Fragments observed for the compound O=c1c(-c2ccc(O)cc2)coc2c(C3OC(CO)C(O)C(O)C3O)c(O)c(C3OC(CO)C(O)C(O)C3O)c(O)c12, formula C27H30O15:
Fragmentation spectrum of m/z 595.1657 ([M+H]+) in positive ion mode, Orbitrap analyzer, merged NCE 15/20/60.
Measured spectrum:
[
457.1132,100
295.0606,45
325.0712,42
307.0606,37
475.1238,28
409.0924,27
379.0817,26
427.1036,26
321.0761,25
337.0708,24
355.0813,23
481.1132,21
595.1668,18
351.0871,18
294.0530,18
439.1032,16
523.1244,15
559.1447,15
511.1239,13
421.0921,12
]
